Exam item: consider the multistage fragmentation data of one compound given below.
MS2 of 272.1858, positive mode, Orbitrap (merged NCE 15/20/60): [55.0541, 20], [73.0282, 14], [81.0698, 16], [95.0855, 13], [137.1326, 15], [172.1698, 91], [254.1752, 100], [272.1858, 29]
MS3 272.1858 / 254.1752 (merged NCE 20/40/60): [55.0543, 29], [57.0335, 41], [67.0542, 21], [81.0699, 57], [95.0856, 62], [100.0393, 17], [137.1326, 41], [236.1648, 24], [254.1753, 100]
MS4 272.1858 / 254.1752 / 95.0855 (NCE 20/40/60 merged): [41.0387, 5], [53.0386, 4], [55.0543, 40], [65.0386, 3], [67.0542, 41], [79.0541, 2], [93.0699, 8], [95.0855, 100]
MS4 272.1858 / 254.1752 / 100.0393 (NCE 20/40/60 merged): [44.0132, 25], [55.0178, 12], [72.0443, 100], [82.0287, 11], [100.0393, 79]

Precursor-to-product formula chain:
C14H26NO4+, minus H2O gives C14H24NO3+, minus C7H13NO3 gives C7H11+
C14H26NO4+, minus H2O gives C14H24NO3+, minus C10H18O gives C4H6NO2+
ADDUCT: [M+H]+
FORMULA: C14H25NO4
SMILES: CCCCCCCC(=O)C(C)NC(=O)CCC(=O)O
